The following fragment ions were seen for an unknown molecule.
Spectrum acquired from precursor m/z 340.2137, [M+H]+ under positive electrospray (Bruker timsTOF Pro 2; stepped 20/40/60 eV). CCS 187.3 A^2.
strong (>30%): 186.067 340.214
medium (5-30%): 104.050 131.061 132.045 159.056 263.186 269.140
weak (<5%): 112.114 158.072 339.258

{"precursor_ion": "C19H26N5O+", "neutral_losses": "C4H9N (pyrrolidine) to 269.140", "formula": "C19H25N5O", "groups": "amide, tertiary amine, benzene ring, piperidine, pyrrolidine", "smiles": "Cc1cc(C(=O)N2CCC(N3CCCC3)CC2)ccc1-n1cncn1"}
